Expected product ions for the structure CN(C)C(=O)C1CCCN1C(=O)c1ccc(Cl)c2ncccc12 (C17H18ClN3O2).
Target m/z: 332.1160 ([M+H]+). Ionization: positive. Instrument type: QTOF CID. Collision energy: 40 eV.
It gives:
[128.0498,3] (C9H6N+)
[163.0191,5]
[164.0261,7] (C9H7ClN+)
[192.0217,100] (C10H7ClNO+)
Collision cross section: 175.4
